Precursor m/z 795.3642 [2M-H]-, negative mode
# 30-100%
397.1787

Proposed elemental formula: C23H22N6O. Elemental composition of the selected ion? C46H43N12O2-. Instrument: Bruker timsTOF Pro 2. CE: 20 eV. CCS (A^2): 284.4.
